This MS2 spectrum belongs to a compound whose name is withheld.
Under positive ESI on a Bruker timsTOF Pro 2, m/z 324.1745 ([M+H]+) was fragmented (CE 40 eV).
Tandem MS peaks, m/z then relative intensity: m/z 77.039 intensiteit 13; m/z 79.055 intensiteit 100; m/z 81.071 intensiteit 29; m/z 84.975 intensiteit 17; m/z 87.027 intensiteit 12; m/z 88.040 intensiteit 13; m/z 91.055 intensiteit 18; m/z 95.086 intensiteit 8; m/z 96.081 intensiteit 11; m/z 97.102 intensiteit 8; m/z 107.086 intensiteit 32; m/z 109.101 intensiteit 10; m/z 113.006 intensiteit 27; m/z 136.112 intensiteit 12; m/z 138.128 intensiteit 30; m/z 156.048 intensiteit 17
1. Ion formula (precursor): C16H26N3O2S+
2. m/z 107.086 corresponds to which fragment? C8H11+
3. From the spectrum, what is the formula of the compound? C16H25N3O2S
4. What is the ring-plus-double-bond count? 6
5. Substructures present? amide
6. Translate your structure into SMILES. C1CCCC12C(OCC)CC2N(C)C(=O)c1snnc1CC
7. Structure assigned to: N-{3-ethoxyspiro[3.4]octan-1-yl}-4-ethyl-N-methyl-1,2,3-thiadiazole-5-carboxamide
